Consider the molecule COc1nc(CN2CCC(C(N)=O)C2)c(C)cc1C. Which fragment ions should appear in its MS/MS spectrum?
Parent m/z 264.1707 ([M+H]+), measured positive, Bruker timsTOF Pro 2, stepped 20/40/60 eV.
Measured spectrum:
m/z & Rel. Int. & ion \\
77.039 & 0.061 &  \\
79.055 & 0.059 &  \\
81.070 & 0.063 &  \\
91.055 & 0.079 & C7H7+ \\
93.070 & 0.027 &  \\
106.065 & 0.053 & C7H8N+ \\
107.073 & 0.102 & C7H9N+ \\
109.065 & 0.025 &  \\
116.050 & 0.040 & C8H6N+ \\
118.065 & 0.029 & C8H8N+ \\
120.081 & 0.025 & C8H10N+ \\
121.089 & 0.036 & C8H11N+ \\
122.097 & 0.259 & C8H12N+ \\
150.092 & 1.000 & C9H12NO+ \\
152.107 & 0.021 & C9H14NO+ \\
264.171 & 0.546 & C14H22N3O2+ \\
Ion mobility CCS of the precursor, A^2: 161.9
